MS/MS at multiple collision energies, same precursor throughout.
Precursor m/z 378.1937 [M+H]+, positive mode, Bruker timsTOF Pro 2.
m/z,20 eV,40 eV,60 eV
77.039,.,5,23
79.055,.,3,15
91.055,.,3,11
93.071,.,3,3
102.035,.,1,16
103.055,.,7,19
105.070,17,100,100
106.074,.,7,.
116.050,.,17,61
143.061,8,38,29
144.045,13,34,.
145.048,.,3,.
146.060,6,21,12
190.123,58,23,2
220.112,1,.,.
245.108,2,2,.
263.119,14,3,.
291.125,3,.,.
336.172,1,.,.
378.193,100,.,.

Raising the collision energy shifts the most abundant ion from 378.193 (C21H24N5O2+) to 105.070 (C8H9+).
{"fragments": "263.119 C17H15N2O+, 190.123 C12H16NO+, 146.060 C9H8NO+, 144.045 C9H6NO+, 143.061 C9H7N2+, 116.050 C8H6N+, 105.070 C8H9+, 103.055 C8H7+", "formula": "C21H23N5O2", "smiles": "O=C(NCc1ccccc1CN1CCOCC1)c1ccccc1-n1ccnn1"}
